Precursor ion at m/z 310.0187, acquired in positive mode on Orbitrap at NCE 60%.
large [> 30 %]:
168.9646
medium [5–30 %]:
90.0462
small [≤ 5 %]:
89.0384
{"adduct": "[M+H]+", "formula": "C12H12BrN3O2", "smiles": "n1nc(C(=O)OCC)cn1Cc1ccc(Br)cc1"}
